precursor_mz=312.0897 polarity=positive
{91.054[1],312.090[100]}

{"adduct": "[M+H]+", "formula": "C17H14ClN3O", "groups": "benzene ring; aryl chloride", "smiles": "c1cccc(-n2ncc(NCc3ccccc3)c(Cl)c2=O)c1", "name": "5-(benzylamino)-4-chloro-2-phenylpyridazin-3-one", "instrument": "Orbitrap ID-X", "collision_energy": "15% (normalized)"}
